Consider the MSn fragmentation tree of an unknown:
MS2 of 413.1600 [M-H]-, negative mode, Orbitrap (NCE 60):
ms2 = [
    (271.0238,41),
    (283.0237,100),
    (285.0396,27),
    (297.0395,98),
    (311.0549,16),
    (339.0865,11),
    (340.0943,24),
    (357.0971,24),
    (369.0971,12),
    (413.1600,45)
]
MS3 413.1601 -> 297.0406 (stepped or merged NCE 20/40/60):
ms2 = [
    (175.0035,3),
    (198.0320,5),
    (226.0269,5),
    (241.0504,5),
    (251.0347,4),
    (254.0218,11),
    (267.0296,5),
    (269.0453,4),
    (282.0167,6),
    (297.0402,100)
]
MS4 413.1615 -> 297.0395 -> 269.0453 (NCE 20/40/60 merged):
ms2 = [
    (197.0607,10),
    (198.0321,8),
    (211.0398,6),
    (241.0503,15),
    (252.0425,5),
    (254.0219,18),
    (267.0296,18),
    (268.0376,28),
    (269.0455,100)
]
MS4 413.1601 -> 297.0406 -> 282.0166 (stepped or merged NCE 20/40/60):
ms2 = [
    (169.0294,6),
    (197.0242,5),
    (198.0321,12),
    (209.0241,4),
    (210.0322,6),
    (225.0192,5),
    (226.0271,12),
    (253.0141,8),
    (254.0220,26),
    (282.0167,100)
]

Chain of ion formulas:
C23H25O7- -(C7H16O)-> C16H9O6- -(CO)-> C15H9O5-
C23H25O7- -(C7H16O)-> C16H9O6- -(CH3)-> C15H6O6-
So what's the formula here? C23H26O7
What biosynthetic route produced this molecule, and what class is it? Shikimates and Phenylpropanoids > Xanthones
Resolved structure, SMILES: CC(C)=CCc1c(O)cc2oc3cc(O)c(O)c(CCC(C)(C)O)c3c(=O)c2c1O
Exam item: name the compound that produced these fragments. Garcinone C
Source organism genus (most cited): Garcinia
